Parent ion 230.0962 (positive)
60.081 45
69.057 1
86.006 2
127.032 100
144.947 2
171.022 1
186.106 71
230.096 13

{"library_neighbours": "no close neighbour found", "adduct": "[M]+", "formula": "C9H16N3O2S+", "fragments": "186.106 C8H16N3S+, 127.032 C5H7N2S+, 60.081 C3H10N+", "class": "Amino acids, peptides, and analogues", "np_class": "Alkaloids > Histidine alkaloids", "smiles": "C[N+](C)(C)C(Cc1c[nH]c(=S)[nH]1)C(=O)O", "name": "trimethyl-[(2S)-1-oxidanyl-1-oxidanylidene-3-(2-sulfanylidene-1,3-dihydroimidazol-4-yl)propan-2-yl]azanium", "reported_from": "Caenorhabditis elegans", "instrument": "Orbitrap ID-X", "collision_energy": "NCE 20%"}
